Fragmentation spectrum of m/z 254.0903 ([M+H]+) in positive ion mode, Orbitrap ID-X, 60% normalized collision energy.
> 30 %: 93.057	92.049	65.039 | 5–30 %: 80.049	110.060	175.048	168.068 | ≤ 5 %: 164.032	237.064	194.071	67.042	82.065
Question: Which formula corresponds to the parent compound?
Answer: C12H10F3N3
Question: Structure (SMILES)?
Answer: FC(F)(F)c1ccnc(NCc2cccnc2)c1
Question: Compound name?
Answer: N-[(pyridin-3-yl)methyl]-4-(trifluoromethyl)pyridin-2-amine
